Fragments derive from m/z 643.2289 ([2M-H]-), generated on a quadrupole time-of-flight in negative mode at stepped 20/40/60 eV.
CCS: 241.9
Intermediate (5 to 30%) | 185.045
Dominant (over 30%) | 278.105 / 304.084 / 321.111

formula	C16H14N6O2
precursor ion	C32H27N12O4-
smiles	c1(-c2cccc(NC(=O)c3cccc(NC(N)=O)c3)c2)nnc[nH]1
